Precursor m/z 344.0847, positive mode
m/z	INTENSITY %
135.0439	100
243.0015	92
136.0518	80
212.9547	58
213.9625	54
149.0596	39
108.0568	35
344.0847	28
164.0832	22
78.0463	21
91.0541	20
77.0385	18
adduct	[M+H]+
formula	C15H22BrNO3
smiles	CCOc1c(CNCC2CCCO2)cc(Br)cc1OC
name	N-(5-bromo-2-ethoxy-3-methoxybenzyl)-N-(tetrahydro-2-furanylmethyl)amine
instrument	Orbitrap ID-X, MSn scans merged into one pseudo-MS2
collision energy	stepped or merged NCE 20/30/40/60
